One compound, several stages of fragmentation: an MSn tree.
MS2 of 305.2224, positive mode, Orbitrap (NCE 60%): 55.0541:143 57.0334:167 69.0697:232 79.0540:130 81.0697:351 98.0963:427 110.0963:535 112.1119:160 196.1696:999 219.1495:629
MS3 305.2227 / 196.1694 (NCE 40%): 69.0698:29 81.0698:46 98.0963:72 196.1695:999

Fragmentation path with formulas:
C18H29N2O2+, minus C6H7NO gives C12H22NO+
1. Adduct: [M+H]+
2. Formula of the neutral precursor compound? C18H28N2O2
3. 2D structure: Cc1cnccc1OCC1CCN(CC2CCCOC2)CC1
